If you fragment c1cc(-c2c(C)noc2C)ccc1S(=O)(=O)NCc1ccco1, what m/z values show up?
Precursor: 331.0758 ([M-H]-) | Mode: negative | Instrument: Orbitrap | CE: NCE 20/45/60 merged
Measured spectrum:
331.075 999 C16H15N2O4S-
251.082 76
172.076 124 C11H10NO-
171.068 100
130.066 68 C9H8N-
67.018 80 C4H3O-
64.970 234 HO2S-
63.962 78 O2S-
